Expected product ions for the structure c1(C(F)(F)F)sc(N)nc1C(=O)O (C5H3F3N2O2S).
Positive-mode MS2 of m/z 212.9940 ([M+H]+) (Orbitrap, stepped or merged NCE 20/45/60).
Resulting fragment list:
dominant [>30%]	112.967	166.989 [C4H2F3N2S+]	194.983 [C5H2F3N2OS+]	212.994 [C5H4F3N2O2S+]
intermediate [5-30%]	69.974	139.978
minor [<5%]	119.971
